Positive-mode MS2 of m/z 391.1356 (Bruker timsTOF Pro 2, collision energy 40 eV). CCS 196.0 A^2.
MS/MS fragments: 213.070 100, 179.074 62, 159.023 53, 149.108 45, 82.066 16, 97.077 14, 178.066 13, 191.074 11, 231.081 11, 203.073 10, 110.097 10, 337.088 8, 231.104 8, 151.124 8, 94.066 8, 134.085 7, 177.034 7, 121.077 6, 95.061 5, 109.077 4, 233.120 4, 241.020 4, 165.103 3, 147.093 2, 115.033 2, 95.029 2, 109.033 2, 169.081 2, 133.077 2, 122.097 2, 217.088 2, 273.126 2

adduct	[M+H]+
candidate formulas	C18H23N4O2PS (+1.0 ppm), C17H19FN6O2S (+2.3 ppm), C16H21ClF6N2 (-3.6 ppm), C19H25F3OS2 (-4.0 ppm), C22H21F3OS (+4.6 ppm); 145 CHNOPSFCl formulas within 10 ppm
formula	C17H19FN6O2S
fragments	337.088 C13H14FN6O2S+; 241.020 C8H6FN4O2S+; 179.074 C8H8FN4+; 109.077 C6H9N2+; 97.077 C5H9N2+; 95.061 C5H7N2+
name	1-(cyclopropylmethyl)-2-ethyl-N-[1-(4-fluorophenyl)-1H-1,2,4-triazol-3-yl]-1H-imidazole-4-sulfonamide
smiles	c1(-n2cnc(NS(=O)(=O)c3cn(CC4CC4)c(CC)n3)n2)ccc(F)cc1
